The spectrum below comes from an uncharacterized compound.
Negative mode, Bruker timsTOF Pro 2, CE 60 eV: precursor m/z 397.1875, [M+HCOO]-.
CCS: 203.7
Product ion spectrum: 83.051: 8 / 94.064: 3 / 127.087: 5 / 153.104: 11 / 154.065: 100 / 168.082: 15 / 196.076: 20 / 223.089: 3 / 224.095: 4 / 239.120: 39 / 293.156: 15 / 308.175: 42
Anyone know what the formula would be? C20H24N4O2
Annotated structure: CC(NC(=O)C1CCCN(C(N)=O)C1)c1ccc(-c2cccnc2)cc1
